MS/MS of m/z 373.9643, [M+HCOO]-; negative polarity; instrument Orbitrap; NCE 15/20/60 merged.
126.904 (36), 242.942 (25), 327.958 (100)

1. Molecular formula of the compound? C10H8IN3O2
2. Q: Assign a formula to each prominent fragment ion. 327.958 C10H7IN3O2-; 126.904 I-
3. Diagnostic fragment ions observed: 126.904 = iodide
4. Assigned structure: Nc1nc(Oc2ccc(I)cc2)cc(=O)[nH]1
5. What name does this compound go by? 2-amino-6-(4-iodophenoxy)-4-pyrimidinol
